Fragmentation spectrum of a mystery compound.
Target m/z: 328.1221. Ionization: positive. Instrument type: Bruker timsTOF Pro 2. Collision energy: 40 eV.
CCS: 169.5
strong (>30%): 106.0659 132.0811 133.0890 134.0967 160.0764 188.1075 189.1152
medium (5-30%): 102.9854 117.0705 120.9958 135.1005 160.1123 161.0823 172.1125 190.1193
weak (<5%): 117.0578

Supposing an [M+H]+ ion, M works out to 328.1221 - 1.0073 = 327.1148 Da.
formula_candidates=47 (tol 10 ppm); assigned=C15H21NO5S; error=+2.4 ppm; rdbe=6
Main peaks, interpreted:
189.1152 C12H15NO+, loss of C3H7O4S
188.1075 C12H14NO+, loss of C3H8O4S
134.0967 C9H12N+, loss of C6H10O5S
133.0890 C9H11N+, loss of C6H11O5S
132.0811 C9H10N+, loss of C6H12O5S
Structural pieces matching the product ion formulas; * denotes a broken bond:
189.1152 *C(C)C(=O)N1CCCc2ccccc21
188.1075 *C(C)C(=O)N1CCCc2ccccc21
134.0967 *N1CCCc2ccccc21
133.0890 *N1CCCc2ccccc21
Taken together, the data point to CC(C(=O)N1CCCc2ccccc21)S(=O)(=O)CC(O)CO (C15H21NO5S).
